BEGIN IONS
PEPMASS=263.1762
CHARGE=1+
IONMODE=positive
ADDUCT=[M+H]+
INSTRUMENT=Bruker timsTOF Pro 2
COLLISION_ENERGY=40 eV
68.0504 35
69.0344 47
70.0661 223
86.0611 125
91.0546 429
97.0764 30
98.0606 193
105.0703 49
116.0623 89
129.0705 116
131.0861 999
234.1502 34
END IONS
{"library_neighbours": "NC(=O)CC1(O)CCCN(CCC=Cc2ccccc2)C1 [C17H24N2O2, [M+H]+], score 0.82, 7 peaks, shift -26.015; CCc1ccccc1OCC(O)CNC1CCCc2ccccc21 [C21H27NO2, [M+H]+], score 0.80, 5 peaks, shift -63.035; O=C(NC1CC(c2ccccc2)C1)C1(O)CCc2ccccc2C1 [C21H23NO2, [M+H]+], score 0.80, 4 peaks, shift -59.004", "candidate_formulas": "C8H22N8S (+0.4 ppm), C15H22N2O2 (+3.0 ppm), C14H27ClO2 (-3.9 ppm), C8H19FN8O (+8.9 ppm); 8 CHNOPSFCl formulas within 10 ppm", "formula": "C15H22N2O2", "fragments": "131.0861 C10H11+; 129.0705 C10H9+; 116.0623 C9H8+; 105.0703 C8H9+; 98.0606 C5H8NO+; 91.0546 C7H7+; 86.0611 C4H8NO+; 70.0661 C4H8N+", "smiles": "O=C(NCC(CCO)c1ccccc1)C1CCNC1"}
